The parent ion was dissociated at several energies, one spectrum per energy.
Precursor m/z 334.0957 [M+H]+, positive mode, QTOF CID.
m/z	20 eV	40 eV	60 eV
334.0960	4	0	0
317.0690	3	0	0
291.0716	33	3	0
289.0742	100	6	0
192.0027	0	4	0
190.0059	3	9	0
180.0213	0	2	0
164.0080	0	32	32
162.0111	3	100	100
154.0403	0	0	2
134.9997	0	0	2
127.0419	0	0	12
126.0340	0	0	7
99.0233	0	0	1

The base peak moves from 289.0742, C15H14ClN2O2+, at the lowest energy to 162.0111, C9H5ClN+, at the highest.
{"fragments": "289.0742 C15H14ClN2O2+; 162.0111 C9H5ClN+; 127.0419 C9H5N+", "formula": "C16H16ClN3O3", "smiles": "COC1CC(C(N)=O)N(C(=O)c2ccc3ccc(Cl)cc3n2)C1"}
